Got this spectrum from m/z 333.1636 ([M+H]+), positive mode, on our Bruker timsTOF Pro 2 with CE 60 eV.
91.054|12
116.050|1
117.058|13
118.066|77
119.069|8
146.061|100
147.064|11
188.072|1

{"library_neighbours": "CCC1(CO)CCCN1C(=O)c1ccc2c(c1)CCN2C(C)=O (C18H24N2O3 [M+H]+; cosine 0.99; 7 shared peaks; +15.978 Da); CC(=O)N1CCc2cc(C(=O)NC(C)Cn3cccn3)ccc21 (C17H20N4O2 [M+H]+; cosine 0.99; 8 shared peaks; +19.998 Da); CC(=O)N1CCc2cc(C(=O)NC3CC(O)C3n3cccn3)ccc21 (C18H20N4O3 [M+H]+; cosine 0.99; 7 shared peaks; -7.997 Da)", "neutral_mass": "332.1558", "formula": "C18H24N2O2S", "diagnostic_ions": "91.054 = benzyl/tropylium", "smiles": "CCSC1CCCC1NC(=O)c1ccc2c(c1)CCN2C(C)=O"}
